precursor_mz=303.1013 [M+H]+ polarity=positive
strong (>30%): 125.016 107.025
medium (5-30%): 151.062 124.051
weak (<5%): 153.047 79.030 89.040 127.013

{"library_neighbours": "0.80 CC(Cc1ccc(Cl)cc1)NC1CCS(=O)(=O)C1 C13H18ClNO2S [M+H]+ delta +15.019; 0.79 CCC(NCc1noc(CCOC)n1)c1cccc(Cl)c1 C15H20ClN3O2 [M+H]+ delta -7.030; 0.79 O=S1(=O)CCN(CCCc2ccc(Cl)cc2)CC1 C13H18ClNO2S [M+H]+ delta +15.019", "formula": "C15H15ClN4O", "groups": "benzene ring, pyrimidine, aryl chloride", "smiles": "CCC(Nc1ncnc2onc(C)c12)c1ccc(Cl)cc1", "instrument": "Bruker timsTOF Pro 2", "collision_energy": "40 eV", "ccs": "174.3"}
